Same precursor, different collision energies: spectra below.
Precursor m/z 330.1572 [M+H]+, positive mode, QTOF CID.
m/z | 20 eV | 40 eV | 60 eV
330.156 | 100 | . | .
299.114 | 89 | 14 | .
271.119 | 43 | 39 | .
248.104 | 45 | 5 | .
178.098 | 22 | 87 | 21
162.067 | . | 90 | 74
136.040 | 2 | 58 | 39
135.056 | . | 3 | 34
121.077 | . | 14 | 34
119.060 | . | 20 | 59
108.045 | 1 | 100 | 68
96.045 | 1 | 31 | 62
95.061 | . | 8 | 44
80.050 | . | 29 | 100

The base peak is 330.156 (C16H20N5O3+) when the collision energy is low and 80.050 (C5H6N+) when it is high.
fragments	299.114 C15H15N4O3+, 271.119 C14H15N4O2+, 248.104 C12H14N3O3+, 178.098 C9H12N3O+, 162.067 C8H8N3O+, 136.040 C7H6NO2+, 135.056 C7H7N2O+, 121.077 C7H9N2+
formula	C16H19N5O3
smiles	N(C(=O)c1cc(C2CC2)no1)C1CC(=O)N(C)C1c1ccnn1C
